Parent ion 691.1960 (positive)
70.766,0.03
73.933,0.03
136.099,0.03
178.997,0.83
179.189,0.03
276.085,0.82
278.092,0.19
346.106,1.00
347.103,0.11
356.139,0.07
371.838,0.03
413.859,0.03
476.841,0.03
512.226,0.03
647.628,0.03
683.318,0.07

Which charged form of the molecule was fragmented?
[2M+H]+
What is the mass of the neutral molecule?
345.0947
Proposed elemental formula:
C17H16FN3O2S
Instrument:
Bruker timsTOF Pro 2
Energy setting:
40 eV
CCS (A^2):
238.6
